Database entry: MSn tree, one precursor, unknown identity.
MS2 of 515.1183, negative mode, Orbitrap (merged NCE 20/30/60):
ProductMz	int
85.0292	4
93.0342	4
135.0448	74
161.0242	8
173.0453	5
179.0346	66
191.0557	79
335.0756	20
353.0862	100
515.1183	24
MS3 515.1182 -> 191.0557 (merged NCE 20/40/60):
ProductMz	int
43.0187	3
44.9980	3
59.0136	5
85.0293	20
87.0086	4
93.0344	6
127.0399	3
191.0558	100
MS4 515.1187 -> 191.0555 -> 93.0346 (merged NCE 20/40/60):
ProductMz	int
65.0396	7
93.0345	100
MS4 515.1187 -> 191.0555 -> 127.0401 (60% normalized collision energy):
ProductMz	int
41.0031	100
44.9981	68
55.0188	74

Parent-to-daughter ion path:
C25H23O12- -(C18H12O6)-> C7H11O6- -(CH6O5)-> C6H5O-
C25H23O12- -(C18H12O6)-> C7H11O6- -(CH4O3)-> C6H7O3-
1. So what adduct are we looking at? [M-H]-
2. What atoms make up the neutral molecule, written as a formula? C25H24O12
3. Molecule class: Organooxygen compounds / Alcohols and polyols
4. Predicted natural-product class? Shikimates and Phenylpropanoids > Phenylpropanoids (C6-C3) > Cinnamic acids and derivatives
5. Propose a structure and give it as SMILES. O=C(C=Cc1ccc(O)c(O)c1)OC1CC(OC(=O)C=Cc2ccc(O)c(O)c2)(C(=O)O)CC(O)C1O
6. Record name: Cynarin
